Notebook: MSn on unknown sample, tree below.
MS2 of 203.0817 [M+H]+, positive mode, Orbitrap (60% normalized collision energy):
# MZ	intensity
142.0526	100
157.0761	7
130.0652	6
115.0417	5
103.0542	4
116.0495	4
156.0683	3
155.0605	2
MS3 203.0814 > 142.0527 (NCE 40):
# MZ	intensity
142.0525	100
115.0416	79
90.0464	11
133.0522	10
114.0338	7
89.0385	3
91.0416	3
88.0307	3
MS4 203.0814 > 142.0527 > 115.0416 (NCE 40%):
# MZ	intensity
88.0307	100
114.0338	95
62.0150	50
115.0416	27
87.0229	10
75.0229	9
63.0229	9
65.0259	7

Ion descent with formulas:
C11H11N2O2+ -(C2H5O2)-> C9H6N2+ -(CHN)-> C8H5N+
{"formula": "C11H10N2O2", "smiles": "Cn1cc(-c2ccccc2)nc1C(=O)O", "name": "1-methyl-4-phenyl-1H-Imidazole-2-carboxylic acid"}
